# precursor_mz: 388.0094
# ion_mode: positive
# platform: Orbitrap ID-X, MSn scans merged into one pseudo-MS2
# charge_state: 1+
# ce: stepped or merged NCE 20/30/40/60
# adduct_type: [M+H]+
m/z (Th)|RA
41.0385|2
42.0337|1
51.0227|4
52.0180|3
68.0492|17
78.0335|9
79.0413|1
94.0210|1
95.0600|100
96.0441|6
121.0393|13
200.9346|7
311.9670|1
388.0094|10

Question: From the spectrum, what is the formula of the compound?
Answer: C17H11BrFN3O2
Question: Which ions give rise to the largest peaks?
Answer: 200.9346 C7H3BrFO+; 121.0393 C6H5N2O+; 96.0441 C5H6NO+; 95.0600 C5H7N2+; 78.0335 C5H4N+; 68.0492 C4H6N+; 51.0227 C4H3+
Question: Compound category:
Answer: Carbonyl compounds
Question: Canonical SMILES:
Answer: O=C(Nc1cccnc1)c1cc(C(=O)c2c(F)cccc2Br)c[nH]1
Question: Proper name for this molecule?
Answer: ERK5-IN-2
